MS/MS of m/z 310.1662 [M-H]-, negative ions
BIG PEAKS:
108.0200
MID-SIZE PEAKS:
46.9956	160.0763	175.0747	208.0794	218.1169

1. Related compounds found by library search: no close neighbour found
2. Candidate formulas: C16H25NO5 (+0.7 ppm), C11H26ClN5O3 (+3.4 ppm), C17H21N5O (-3.6 ppm); 10 CHNOPSFCl formulas within 5 ppm
3. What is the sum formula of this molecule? C17H21N5O
4. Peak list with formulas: 218.1169 C11H14N4O-, 175.0747 C9H9N3O-, 108.0200 C4H2N3O-
5. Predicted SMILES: n1(Cc2cccnc2)cc(NC(=O)C2CC3CC(N)C3C2)cn1
6. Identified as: rac-(1R,5R,6S)-6-amino-N-{1-[(pyridin-3-yl)methyl]-1H-pyrazol-4-yl}bicyclo[3.2.0]heptane-3-carboxamide
7. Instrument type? Orbitrap ID-X
8. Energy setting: 45% (normalized)
